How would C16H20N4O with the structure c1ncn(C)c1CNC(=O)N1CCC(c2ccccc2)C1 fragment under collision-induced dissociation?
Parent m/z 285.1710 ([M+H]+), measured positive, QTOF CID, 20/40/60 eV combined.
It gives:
83.061;8% / 95.061;18% / 96.068;11% / 138.067;100% / 148.113;5% / 285.172;53%
Collision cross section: 175.6
